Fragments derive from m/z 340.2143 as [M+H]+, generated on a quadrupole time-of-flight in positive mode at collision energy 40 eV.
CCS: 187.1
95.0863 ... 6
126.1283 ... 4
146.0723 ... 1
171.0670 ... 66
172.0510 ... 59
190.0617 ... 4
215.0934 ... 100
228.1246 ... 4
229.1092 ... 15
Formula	C19H25N5O
Fragments	229.1092 C12H13N4O+, 215.0934 C11H11N4O+, 172.0510 C9H6N3O+, 171.0670 C9H7N4+, 95.0863 C7H11+
Groups	amide; tertiary amine; benzene ring; piperazine
Smiles	CN1CCN(C(=O)c2ncn(-c3ccccc3)n2)C2(CCCCC2)C1
